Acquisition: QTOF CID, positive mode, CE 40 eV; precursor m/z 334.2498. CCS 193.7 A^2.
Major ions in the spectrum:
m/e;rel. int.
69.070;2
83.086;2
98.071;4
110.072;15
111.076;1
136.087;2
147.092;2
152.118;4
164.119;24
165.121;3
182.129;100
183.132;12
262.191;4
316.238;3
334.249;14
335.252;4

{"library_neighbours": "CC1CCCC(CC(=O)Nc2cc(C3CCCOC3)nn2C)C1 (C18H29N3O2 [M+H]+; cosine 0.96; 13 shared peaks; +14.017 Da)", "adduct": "[M+H]+", "formula": "C19H31N3O2", "name": "2-(3,3-dimethylcyclohexyl)-N-[1-methyl-3-(oxan-3-yl)-1H-pyrazol-5-yl]acetamide", "smiles": "Cn1nc(C2CCCOC2)cc1NC(=O)CC1CCCC(C)(C)C1"}
